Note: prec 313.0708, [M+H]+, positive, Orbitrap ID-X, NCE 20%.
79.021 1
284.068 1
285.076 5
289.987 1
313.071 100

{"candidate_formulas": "C17H12O6 (+0.4 ppm), C13H9ClN8 (-1.1 ppm), C12H13ClN4O4 (+3.2 ppm), C11H13F4N2O2P (-5.0 ppm); 37 CHNOPSFCl formulas within 5 ppm", "formula": "C17H12O6", "precursor_ion": "C17H13O6+", "fragments": "285.076 C16H13O5+", "neutral_losses": "CO (carbon monoxide) to 285.076", "smiles": "COc1cc2c(c3oc(=O)c4c(c13)CCC4=O)C1C=COC1O2", "name": "AFLATOXIN B1", "reported_from": "Homo sapiens"}
